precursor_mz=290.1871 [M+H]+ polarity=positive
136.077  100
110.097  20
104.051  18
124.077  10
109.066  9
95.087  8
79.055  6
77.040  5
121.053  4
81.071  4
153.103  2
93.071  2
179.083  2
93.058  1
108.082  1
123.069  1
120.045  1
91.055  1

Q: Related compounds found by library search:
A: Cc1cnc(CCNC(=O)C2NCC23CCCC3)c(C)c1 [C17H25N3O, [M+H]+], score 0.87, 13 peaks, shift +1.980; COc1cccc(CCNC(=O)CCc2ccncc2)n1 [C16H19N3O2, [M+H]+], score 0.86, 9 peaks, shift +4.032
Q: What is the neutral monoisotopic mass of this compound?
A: 289.1790
Q: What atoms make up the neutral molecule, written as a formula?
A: C16H23N3O2
Q: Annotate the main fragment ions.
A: 136.077 C8H10NO+; 124.077 C7H10NO+; 110.097 C7H12N+; 109.066 C7H9O+; 104.051 C7H6N+
Q: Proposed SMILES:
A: COc1cc(CCNC(=O)C2NCC23CCCC3)ccn1
Q: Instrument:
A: Bruker timsTOF Pro 2
Q: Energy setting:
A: 40 eV
Q: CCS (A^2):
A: 168.7
